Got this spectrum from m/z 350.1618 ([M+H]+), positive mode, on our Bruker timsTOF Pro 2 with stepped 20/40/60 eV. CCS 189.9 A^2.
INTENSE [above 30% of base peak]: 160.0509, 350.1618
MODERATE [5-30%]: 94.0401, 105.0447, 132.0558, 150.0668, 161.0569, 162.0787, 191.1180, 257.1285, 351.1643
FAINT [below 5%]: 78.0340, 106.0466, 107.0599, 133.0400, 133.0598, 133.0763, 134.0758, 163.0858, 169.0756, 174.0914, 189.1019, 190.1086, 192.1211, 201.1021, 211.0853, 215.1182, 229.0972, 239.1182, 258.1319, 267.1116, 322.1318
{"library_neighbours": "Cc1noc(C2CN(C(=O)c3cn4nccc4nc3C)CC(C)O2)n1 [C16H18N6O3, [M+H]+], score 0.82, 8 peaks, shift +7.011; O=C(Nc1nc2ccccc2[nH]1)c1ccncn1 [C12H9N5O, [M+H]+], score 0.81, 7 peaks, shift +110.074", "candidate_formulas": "C12H25F2NO8 (-0.9 ppm), C19H19N5O2 (+1.9 ppm), C17H29Cl2NO2 (-8.6 ppm); 55 CHNOPSFCl formulas within 10 ppm", "formula": "C19H19N5O2", "fragments": "191.1180 C11H15N2O+, 189.1019 C11H13N2O+, 160.0509 C8H6N3O+, 133.0763 C8H9N2+, 132.0558 C7H6N3+, 78.0340 C5H4N+", "smiles": "CCN1C(=O)CCc2cc(NC(=O)c3cn4nccc4nc3C)ccc21", "name": "N-(1-ethyl-2-oxo-1,2,3,4-tetrahydroquinolin-6-yl)-5-methylpyrazolo[1,5-a]pyrimidine-6-carboxamide"}
